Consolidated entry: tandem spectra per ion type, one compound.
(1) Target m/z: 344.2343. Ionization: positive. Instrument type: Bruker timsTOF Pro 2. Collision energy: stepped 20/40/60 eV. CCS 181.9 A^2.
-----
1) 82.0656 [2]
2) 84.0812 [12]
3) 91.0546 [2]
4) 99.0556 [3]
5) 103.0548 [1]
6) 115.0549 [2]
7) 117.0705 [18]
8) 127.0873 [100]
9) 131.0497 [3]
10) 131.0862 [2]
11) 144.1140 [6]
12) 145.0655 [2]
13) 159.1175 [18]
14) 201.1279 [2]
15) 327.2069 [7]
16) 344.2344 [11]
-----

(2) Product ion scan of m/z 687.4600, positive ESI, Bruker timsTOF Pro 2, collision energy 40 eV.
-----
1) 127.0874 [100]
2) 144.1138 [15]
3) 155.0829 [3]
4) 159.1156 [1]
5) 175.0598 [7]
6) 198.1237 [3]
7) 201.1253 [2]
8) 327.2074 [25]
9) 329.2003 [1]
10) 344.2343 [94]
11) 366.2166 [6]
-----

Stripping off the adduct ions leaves 343.2270 from 344.2343 as [M+H]+; 343.2264 from 687.4600 as [2M+H]+.
{"formula": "C20H29N3O2", "fragments": "from the [2M+H]+ precursor, 344.2343 C20H30N3O2+; 327.2074 C20H27N2O2+; 198.1237 C9H16N3O2+; 144.1138 C6H14N3O+; 127.0874 C6H11N2O+", "smiles": "C1CN(C(N)=O)CCC1NC(=O)CC1CCC(C)(C)c2ccccc21"}
